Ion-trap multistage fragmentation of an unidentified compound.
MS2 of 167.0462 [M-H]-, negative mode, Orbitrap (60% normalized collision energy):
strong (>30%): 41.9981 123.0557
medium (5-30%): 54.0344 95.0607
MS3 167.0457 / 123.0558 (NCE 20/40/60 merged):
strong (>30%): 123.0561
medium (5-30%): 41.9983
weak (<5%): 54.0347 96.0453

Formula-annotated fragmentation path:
C7H7N2O3-, minus CO2 gives C6H7N2O-
1. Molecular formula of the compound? C7H8N2O3
2. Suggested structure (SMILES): Cc1nc(C(=O)O)c(=O)[nH]c1C
